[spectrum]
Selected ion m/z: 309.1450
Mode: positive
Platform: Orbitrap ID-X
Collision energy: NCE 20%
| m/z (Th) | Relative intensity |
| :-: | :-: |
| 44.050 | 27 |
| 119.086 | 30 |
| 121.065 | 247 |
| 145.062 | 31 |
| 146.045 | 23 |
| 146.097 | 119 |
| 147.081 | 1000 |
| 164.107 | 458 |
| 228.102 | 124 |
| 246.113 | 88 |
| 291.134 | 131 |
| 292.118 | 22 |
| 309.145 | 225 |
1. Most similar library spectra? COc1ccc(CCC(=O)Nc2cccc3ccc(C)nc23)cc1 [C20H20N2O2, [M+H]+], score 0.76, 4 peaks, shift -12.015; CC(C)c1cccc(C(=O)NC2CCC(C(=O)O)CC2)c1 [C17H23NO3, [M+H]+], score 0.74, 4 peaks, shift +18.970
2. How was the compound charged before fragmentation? [M+H-H2O]+
3. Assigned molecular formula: C15H22N2O6
4. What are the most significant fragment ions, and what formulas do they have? 291.134 C15H19N2O4+, 246.113 C14H16NO3+, 228.102 C14H14NO2+, 164.107 C10H14NO+, 147.081 C10H11O+, 146.097 C10H12N+, 121.065 C8H9O+
5. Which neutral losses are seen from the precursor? H2O (water) to 291.134
6. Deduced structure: CC(NC(=O)C(N)CC(O)C(=O)O)C(O)C12CC1CC=CC2=O
